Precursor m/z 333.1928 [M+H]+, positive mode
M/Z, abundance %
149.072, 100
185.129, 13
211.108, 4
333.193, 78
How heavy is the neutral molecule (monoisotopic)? 332.1848. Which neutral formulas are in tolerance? C17H24N4O3 (+2.1 ppm), C16H29ClN2O3 (-3.5 ppm), C17H32O2S2 (+3.5 ppm), C13H28F3N2O2P (+4.4 ppm); 24 CHNOPSFCl formulas within 10 ppm. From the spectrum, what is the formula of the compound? C17H24N4O3. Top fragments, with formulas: 211.108 C10H15N2O3+, 185.129 C9H17N2O2+, 149.072 C8H9N2O+. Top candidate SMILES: Cc1ccc(NC(=O)N2CCN(C(=O)C3CCCO3)CC2)c(C)n1. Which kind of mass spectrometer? Bruker timsTOF Pro 2. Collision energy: 20 eV. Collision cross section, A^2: 177.3.
